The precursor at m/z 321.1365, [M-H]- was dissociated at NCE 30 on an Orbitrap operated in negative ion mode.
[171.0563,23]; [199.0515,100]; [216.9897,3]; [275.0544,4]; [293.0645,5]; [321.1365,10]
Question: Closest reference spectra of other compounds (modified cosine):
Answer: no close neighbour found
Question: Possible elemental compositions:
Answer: C15H27FO2S2 (+0.4 ppm), C11H23F4N2O2P (+1.4 ppm), C7H21ClF2N8O2 (-2.0 ppm), C18H18N4O2 (+2.5 ppm), C17H23ClN2O2 (-3.2 ppm); 21 CHNOPSFCl formulas within 5 ppm
Question: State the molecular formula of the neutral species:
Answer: C18H18N4O2
Question: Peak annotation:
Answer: 199.0515 C11H7N2O2-; 171.0563 C10H7N2O-
Question: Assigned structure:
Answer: CN(Cc1ccccn1)C(=O)CCc1nc2ccccc2c(=O)[nH]1
